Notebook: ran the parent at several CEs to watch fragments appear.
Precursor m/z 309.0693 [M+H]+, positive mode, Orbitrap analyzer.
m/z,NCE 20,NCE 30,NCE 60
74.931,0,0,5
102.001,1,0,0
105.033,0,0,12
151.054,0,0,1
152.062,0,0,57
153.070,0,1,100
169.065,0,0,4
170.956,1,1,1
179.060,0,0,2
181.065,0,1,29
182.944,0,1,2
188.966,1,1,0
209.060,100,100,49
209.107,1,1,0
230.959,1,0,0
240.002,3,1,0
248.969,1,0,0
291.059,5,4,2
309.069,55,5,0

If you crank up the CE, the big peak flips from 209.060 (C14H9O2+) to 153.070 (C12H9+).
1. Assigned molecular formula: C17H12N2O2S
2. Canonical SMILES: O=C(Nc1nccs1)c1ccc(C(=O)c2ccccc2)cc1
